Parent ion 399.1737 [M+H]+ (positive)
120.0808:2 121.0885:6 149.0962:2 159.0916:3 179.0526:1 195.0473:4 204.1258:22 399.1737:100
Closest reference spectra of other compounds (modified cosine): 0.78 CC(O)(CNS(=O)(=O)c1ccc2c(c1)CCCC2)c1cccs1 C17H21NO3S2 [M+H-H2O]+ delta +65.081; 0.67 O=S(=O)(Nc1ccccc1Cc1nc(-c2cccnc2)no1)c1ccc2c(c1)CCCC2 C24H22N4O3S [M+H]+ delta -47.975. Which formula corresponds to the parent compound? C22H26N2O3S. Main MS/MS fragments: 204.1258 C12H16N2O+, 195.0473 C10H11O2S+, 121.0885 C8H11N+. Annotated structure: Cc1ccc(N2CC(CNS(=O)(=O)c3ccc4c(c3)CCCC4)CC2=O)cc1. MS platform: Orbitrap ID-X. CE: NCE 20%.
